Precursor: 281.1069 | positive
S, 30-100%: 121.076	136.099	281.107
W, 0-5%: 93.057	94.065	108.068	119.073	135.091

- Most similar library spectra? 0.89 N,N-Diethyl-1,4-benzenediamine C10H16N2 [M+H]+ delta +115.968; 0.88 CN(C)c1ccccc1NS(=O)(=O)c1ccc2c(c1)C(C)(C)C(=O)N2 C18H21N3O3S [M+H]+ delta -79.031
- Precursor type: [M+H]+
- Candidate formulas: C13H22Cl2O2 (-0.2 ppm), C6H15F3N4O5 (+0.6 ppm), C12H16N4O2S (+0.8 ppm), C20H12N2 (-1.5 ppm); 13 CHNOPSFCl formulas within 5 ppm
- Determine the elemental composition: C12H16N4O2S
- Compound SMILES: CCN(c1cccnc1C)S(=O)(=O)c1ccnn1C
- Which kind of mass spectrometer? Orbitrap ID-X
- Energy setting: NCE 20%
